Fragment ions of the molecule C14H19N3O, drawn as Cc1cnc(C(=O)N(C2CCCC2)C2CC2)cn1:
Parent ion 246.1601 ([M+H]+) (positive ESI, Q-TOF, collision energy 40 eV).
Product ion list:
# ABUNDANT (30-100%)
93.045 [C5H5N2+]
# LESS ABUNDANT (5-30%)
66.034 [C4H4N+]	95.061 [C5H7N2+]	120.056 [C6H6N3+]	121.041 [C6H5N2O+]	133.077	150.067 [C7H8N3O+]	160.088 [C9H10N3+]
